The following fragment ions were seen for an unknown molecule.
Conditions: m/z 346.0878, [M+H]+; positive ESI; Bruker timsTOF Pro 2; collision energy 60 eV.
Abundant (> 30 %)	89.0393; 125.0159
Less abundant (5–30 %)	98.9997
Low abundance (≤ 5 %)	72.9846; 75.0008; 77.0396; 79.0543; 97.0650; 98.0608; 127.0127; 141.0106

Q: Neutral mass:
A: 345.0802
Q: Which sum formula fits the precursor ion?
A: C15H21ClNO4S+
Q: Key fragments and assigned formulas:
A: 125.0159 C7H6Cl+; 98.0608 C5H8NO+; 97.0650 C6H9O+; 89.0393 C7H5+
Q: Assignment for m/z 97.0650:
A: C6H9O+
Q: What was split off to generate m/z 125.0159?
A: C8H15NO4S
Q: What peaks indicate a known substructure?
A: 125.0159 = chlorobenzyl
Q: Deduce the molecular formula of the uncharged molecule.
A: C15H20ClNO4S
Q: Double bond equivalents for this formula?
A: 6
Q: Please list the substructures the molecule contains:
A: sulfonamide; benzene ring; morpholine; aryl chloride
Q: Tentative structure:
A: Cc1cccc(Cl)c1S(=O)(=O)N1CCOC2(CCCOC2)C1
